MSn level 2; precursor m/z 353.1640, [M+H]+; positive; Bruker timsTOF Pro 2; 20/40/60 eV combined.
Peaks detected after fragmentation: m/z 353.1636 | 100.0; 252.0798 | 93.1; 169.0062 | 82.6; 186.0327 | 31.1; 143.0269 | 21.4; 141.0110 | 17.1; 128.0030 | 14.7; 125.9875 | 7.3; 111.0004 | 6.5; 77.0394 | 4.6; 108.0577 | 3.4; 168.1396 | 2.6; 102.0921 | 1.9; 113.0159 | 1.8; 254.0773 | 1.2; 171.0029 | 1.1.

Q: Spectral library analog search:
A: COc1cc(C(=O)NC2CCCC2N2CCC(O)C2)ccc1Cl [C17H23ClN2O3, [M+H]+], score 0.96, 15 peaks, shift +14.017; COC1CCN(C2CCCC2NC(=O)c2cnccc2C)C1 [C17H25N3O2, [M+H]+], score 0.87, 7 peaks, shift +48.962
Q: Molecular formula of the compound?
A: C18H25ClN2O3
Q: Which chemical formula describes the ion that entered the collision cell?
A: C18H26ClN2O3+
Q: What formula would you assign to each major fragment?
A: 252.0798 C13H15ClNO2+, 186.0327 C8H9ClNO2+, 169.0062 C8H6ClO2+, 143.0269 C7H8ClO+, 141.0110 C7H6ClO+
Q: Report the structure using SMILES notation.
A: COc1cc(C(=O)NC2CCCC2N2CCC(OC)C2)ccc1Cl
